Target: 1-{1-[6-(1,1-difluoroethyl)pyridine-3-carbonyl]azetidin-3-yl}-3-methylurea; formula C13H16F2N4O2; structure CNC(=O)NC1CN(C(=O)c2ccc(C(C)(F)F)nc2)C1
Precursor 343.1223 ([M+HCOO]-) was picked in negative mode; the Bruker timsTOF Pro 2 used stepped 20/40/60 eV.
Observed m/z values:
#m/z;Height;assignment
240.0955;100;C11H12F2N3O-
297.1161;71;C13H15F2N4O2-
142.0477;23;C7H6F2N-
122.0415;11;C7H5FN-
97.0410;7;C4H5N2O-
185.0532;5;C8H7F2N2O-
102.0353;3;C7H4N-
